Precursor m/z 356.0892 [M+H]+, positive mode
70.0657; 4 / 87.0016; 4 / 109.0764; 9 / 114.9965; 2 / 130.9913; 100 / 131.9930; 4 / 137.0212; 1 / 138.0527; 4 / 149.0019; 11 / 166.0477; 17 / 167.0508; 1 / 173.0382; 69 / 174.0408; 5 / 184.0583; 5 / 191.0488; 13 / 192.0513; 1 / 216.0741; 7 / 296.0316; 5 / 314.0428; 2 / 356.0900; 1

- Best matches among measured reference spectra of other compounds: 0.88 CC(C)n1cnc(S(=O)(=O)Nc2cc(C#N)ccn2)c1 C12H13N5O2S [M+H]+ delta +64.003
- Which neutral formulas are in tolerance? C12H16F3N3O4S (+1.6 ppm), C7H20ClF2N7OS2 (-2.3 ppm), C12H11F2N7O4 (-6.0 ppm); 111 CHNOPSFCl formulas within 10 ppm
- Which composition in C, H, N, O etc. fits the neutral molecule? C12H16F3N3O4S
- 2D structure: CC(C)n1cnc(S(=O)(=O)N2CC(C(=O)O)C(C(F)(F)F)C2)c1
- Instrument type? Bruker timsTOF Pro 2
- CE: 40 eV
- Collision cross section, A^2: 173.2
